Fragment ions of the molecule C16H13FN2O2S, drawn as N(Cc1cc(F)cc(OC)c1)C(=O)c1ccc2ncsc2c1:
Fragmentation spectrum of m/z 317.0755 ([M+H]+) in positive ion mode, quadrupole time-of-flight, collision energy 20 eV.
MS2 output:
pk 139.056 77 [C8H8FO+]
pk 162.001 69 [C8H4NOS+]
pk 163.999 4
pk 317.076 100 [C16H14FN2O2S+]
CCS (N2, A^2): 176.2
